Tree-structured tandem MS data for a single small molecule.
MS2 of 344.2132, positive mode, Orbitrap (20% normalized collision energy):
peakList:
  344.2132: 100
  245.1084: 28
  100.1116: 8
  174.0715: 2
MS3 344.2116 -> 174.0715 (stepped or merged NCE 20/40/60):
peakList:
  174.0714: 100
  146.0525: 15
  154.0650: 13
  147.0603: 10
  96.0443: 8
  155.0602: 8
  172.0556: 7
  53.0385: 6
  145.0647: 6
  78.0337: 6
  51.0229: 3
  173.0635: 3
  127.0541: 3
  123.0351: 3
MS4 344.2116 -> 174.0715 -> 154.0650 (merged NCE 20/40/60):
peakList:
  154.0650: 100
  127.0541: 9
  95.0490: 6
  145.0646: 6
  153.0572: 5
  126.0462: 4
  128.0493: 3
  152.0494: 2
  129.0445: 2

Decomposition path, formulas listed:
C20H27FN3O+ -(C9H18N2O)-> C11H9FN+ -(FH)-> C11H8N+
Question: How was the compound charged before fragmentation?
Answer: [M+H]+
Question: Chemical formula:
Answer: C20H26FN3O
Question: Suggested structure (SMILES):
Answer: CC1CCCCN1CCNC(=O)Cc1cccn1-c1ccc(F)cc1
Question: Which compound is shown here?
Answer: 2-[1-(4-FLUOROPHENYL)-1H-PYRROL-2-YL]-N-[2-(2-METHYLPIPERIDIN-1-YL)ETHYL]ACETAMIDE
